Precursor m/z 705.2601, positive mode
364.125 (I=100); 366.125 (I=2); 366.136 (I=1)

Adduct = [2M+Na]+
Formula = C16H18F3N3O2
Precursor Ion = C32H36F6N6NaO4+
Instrument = Bruker timsTOF Pro 2
Collision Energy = 20/40/60 eV combined
Ccs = 250.6
